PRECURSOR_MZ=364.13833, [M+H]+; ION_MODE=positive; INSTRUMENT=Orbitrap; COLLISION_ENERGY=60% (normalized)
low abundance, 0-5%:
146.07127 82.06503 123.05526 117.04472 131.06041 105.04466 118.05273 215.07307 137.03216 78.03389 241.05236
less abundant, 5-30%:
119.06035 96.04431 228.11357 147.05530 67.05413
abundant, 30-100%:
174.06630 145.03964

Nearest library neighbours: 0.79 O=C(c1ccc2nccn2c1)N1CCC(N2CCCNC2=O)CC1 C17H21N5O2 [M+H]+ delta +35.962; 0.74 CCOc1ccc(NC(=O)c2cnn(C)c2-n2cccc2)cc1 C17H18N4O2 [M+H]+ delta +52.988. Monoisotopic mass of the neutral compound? 363.1307. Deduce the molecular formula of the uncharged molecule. C17H16F3N5O. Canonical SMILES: c1(C(=O)N2CCC(n3ccc(C(F)(F)F)n3)CC2)cnc2ccccn12.
